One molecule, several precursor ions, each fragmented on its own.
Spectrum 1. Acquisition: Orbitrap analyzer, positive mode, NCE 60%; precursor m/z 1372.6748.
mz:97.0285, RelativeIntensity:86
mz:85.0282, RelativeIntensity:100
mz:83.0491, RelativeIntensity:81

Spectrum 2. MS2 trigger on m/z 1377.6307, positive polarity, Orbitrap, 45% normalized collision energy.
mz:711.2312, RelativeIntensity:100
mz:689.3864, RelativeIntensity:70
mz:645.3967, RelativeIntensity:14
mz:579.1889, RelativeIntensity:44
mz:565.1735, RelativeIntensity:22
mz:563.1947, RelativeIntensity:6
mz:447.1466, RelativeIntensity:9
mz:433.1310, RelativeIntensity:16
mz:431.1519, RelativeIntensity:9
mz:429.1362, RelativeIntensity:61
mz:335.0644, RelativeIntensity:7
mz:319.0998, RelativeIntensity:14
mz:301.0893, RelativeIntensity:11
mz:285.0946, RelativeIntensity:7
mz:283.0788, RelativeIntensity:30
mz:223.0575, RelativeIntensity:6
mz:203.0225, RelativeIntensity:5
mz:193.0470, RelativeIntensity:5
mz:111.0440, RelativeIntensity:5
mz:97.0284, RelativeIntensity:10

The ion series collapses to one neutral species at 1354.6410 from 1372.6748 as [M+NH4]+; 1354.6415 from 1377.6307 as [M+Na]+.
{"formula": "C63H102O31", "fragments": "from the [M+NH4]+ precursor, 97.0285 C5H5O2+, 85.0282 C4H5O2+, 83.0491 C5H7O+", "class": "Lipids and lipid-like molecules > Prenol lipids > Terpene glycosides", "np_class": "Terpenoids > Triterpenoids > Oleanane triterpenoids", "name": "Mi-saponin B", "smiles": "CC1OC(OC2C(O)COC(OC3C(C)OC(OC4C(OC(=O)C56CCC(C)(C)CC5C5=CCC7C8(C)CC(O)C(OC9OC(CO)C(O)C(O)C9O)C(C)(CO)C8C(O)CC7(C)C5(C)CC6)OCC(O)C4O)C(O)C3OC3OCC(O)(CO)C3O)C2O)C(O)C(O)C1O"}
